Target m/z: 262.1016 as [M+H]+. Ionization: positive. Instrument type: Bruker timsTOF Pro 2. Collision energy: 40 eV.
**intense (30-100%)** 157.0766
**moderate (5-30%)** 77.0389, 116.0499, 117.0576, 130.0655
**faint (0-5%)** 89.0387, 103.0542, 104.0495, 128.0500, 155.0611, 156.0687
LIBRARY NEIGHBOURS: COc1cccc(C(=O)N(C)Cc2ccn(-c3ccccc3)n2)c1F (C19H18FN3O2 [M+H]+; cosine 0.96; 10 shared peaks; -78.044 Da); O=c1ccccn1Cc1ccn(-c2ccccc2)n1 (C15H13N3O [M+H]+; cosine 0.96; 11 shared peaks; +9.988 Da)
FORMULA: C13H15N3OS
SMILES: CC(SCc1ccn(-c2ccccc2)n1)C(N)=O
